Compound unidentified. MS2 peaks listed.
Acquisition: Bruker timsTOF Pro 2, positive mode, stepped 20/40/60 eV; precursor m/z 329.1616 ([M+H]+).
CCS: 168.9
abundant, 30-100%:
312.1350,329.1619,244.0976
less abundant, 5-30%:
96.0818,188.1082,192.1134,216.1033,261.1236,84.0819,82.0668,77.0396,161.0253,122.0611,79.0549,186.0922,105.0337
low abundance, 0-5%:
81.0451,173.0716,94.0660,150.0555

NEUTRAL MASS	328.1535
PRECURSOR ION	C17H21N4O3+
FRAGMENTS	312.1350 C17H18N3O3+, 244.0976 C14H14NO3+, 192.1134 C10H14N3O+, 188.1082 C12H14NO+, 96.0818 C6H10N+
NEUTRAL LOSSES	H3N (ammonia) to 312.1350
DIAGNOSTIC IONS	84.0819 = tetrahydropyridinium (piperidine type), 77.0396 = phenyl
FORMULA	C17H20N4O3
RDBE	10
GROUPS	amide, benzene ring, piperidine, pyrazole
SMILES	NC(=O)c1cccc(OCC(=O)N2CCCC(n3cccn3)C2)c1
